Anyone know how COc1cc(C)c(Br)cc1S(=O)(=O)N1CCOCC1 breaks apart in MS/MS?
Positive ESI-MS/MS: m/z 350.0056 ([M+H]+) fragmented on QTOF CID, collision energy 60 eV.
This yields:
| m/z | rel. int. | ion |
|---|---|---|
| 77.039 | 22 | C6H5+ |
| 79.055 | 2 |  |
| 86.060 | 7 | C4H8NO+ |
| 89.039 | 52 | C7H5+ |
| 90.046 | 100 | C7H6+ |
| 91.054 | 58 | C7H7+ |
| 92.062 | 20 | C7H8+ |
| 107.049 | 7 |  |
| 108.057 | 8 |  |
| 155.957 | 7 | C6H5Br+ |
| 168.966 | 28 | C7H6Br+ |
| 182.945 | 3 | C7H4BrO+ |
| 183.952 | 8 | C7H5BrO+ |
CCS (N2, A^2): 164.1
